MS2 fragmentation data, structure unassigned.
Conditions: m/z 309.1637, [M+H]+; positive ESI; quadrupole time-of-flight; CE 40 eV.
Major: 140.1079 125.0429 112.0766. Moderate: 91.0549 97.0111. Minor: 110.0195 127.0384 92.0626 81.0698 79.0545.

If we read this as [M+H]+, the neutral should be 309.1637 - 1.0073 = 308.1564 Da.
Searched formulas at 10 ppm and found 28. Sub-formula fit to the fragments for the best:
C13H25FN2O3S -1.8 ppm, 94%
C16H24N2O2S +1.9 ppm, 98%
C11H19F3N6O -2.7 ppm, 66%
C9H21FN8OS +6.9 ppm, 98%
C16H21FN2O3 +9.1 ppm, 66%
Fragment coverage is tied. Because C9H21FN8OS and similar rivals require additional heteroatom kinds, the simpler C16H24N2O2S is chosen (+1.9 ppm; RDBE 6).
What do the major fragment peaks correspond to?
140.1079 C8H14NO+, loss of C8H11NOS
125.0429 C7H9S+, loss of C9H16N2O2
112.0766 C6H10NO+, loss of C10H15NOS
97.0111 C5H5S+, loss of C11H20N2O2
91.0549 C7H7+, loss of C9H18N2O2S
For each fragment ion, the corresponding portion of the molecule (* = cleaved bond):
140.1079 *C1(N2CCOCC2)CCC1
125.0429 *Cc1ccc(CC)s1
112.0766 *CNC(=O)C1(*)CCC1
ID: CCc1ccc(CNC(=O)C2(N3CCOCC3)CCC2)s1  FORMULA: C16H24N2O2S
